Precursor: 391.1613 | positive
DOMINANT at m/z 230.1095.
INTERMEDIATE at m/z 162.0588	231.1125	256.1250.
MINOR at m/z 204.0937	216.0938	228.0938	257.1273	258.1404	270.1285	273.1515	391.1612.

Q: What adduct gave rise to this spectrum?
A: [M+H]+
Q: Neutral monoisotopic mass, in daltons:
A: 390.1526
Q: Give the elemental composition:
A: C19H23FN4O2S
Q: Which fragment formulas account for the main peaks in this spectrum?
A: 256.1250 C15H15FN3+, 230.1095 C13H13FN3+, 162.0588 C6H12NO2S+
Q: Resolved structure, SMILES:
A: Cc1cnc(N2CCN(C3CCS(=O)(=O)C3)CC2)nc1-c1ccccc1F
Q: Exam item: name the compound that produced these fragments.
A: 3-{4-[4-(2-fluorophenyl)-5-methylpyrimidin-2-yl]piperazin-1-yl}-1lambda6-thiolane-1,1-dione
Q: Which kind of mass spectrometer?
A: Bruker timsTOF Pro 2
Q: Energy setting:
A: 40 eV
Q: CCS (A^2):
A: 187.7
